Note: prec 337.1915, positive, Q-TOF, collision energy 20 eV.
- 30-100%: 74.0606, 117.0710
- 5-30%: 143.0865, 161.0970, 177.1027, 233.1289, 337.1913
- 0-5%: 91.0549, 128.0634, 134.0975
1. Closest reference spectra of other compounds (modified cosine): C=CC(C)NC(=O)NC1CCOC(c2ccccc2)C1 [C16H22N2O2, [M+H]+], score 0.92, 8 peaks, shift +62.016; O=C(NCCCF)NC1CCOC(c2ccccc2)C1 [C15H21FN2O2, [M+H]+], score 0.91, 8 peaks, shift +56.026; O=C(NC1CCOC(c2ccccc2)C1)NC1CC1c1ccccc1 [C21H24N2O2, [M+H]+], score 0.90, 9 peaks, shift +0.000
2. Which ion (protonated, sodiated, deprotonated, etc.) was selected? [M+H]+
3. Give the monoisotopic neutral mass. 336.1838
4. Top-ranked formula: C21H24N2O2
5. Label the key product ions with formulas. 233.1289 C13H17N2O2+; 177.1027 C10H13N2O+; 161.0970 C11H13O+; 143.0865 C11H11+; 117.0710 C9H9+; 74.0606 C3H8NO+
6. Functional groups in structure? urea; benzene ring
7. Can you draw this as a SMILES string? O=C(NCC1Cc2ccccc21)NC1CCOC(c2ccccc2)C1
8. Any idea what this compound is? 3-({bicyclo[4.2.0]octa-1,3,5-trien-7-yl}methyl)-1-(2-phenyloxan-4-yl)urea
